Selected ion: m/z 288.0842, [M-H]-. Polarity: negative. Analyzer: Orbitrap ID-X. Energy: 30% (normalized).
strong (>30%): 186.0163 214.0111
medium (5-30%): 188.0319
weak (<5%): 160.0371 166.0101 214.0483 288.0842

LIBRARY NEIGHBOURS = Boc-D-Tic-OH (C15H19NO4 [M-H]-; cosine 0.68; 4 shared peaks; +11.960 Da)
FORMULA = C13H14F3NO3
SMILES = CC(C)(C)OC(=O)Nc1cc(C=O)cc(C(F)(F)F)c1
